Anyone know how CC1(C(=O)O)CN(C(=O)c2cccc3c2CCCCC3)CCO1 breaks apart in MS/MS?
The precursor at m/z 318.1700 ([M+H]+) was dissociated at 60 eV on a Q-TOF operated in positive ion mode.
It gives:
91.055 662 C7H7+
103.055 134 C8H7+
105.071 468 C8H9+
115.055 454 C9H7+
117.071 999 C9H9+
127.055 95 C10H7+
128.063 199 C10H8+
129.070 273 C10H9+
130.078 411 C10H10+
143.086 132 C11H11+
145.102 457 C11H13+
153.071 151 C12H9+
154.078 91 C12H10+
155.086 367 C12H11+
